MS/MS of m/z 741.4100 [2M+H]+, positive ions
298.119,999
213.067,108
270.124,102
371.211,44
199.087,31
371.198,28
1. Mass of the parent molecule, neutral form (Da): 370.2005
2. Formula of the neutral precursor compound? C20H26N4O3
3. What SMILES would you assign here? CCN(CC(=O)NC(C)(C)C)C(=O)c1ccc2c(=O)n3c(nc2c1)CCC3
4. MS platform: Bruker timsTOF Pro 2
5. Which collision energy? 40 eV
6. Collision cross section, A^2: 274.4
